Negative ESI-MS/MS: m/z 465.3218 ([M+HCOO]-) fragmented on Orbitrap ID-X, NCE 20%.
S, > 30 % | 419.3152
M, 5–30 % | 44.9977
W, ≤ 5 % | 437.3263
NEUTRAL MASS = 420.3240
PRECURSOR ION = C27H45O6-
FRAGMENTS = 419.3152 C26H43O4-, 44.9977 CHO2-
NEUTRAL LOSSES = CH2O2 (formic acid from the adduct) to 419.3152
FORMULA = C26H44O4
RDBE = 5
CLASS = Lipids and lipid-like molecules > Steroids and steroid derivatives > Bile acids, alcohols and derivatives
GROUPS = carboxylic acid, alcohol, steroid-type tetracycle
SMILES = CCC1C(O)C2C3CCC(C(C)CCC(=O)O)C3(C)CCC2C2(C)CCC(O)CC12
NAME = Obeticholic acid
